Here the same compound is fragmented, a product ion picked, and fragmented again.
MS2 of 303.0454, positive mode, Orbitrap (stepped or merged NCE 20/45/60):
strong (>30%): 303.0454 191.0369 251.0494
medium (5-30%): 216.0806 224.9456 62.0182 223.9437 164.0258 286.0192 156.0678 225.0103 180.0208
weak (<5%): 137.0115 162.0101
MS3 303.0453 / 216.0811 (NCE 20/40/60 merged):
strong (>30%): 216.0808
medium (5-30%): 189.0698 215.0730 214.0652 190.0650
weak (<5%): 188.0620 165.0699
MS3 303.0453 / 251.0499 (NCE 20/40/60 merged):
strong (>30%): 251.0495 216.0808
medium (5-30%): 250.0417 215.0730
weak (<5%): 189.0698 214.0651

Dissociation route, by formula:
C16H13Cl2N2+, minus Cl2H3N gives C16H10N+
C16H13Cl2N2+, minus ClH3N gives C16H10ClN+
ADDUCT	[M+H]+
FORMULA	C16H12Cl2N2
SMILES	Nc1nc2cc(Cl)ccc2cc1Cc1ccc(Cl)cc1
